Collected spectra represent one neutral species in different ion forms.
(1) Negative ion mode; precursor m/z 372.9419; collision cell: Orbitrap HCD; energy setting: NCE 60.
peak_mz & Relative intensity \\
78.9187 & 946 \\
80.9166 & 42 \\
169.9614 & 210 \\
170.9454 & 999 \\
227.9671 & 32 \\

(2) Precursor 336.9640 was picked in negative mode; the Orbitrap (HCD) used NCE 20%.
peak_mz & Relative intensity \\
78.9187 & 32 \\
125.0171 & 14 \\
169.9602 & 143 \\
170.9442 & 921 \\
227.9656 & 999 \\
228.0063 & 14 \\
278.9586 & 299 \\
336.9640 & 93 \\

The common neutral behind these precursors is 337.9725 from 372.9419 as [M+Cl]-; 337.9713 from 336.9640 as [M-H]-.
Formula	C13H11BrN2O2S
Fragments	from the [M+Cl]- precursor, 227.9671 C8H7BrNO2-; 170.9454 C6H4BrO-; 78.9187 Br-
Smiles	O=C(COc1cccc(Br)c1)NN=Cc1cccs1
